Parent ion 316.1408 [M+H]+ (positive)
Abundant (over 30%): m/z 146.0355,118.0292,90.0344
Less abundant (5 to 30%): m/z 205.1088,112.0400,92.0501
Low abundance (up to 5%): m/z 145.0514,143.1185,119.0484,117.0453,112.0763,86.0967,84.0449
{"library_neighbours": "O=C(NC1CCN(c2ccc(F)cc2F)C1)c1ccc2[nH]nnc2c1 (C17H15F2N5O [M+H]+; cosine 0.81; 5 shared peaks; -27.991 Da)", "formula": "C15H17N5O3", "fragments": "205.1088 C10H13N4O+; 146.0355 C7H4N3O+; 112.0763 C6H10NO+; 112.0400 C5H6NO2+; 92.0501 C6H6N+", "groups": "amide; imide; benzene ring", "smiles": "c12ccc(C(=O)N(CCC)C3CC(=O)N(C)C3=O)cc1nn[nH]2", "instrument": "Bruker timsTOF Pro 2", "collision_energy": "40 eV", "ccs": "181.9"}
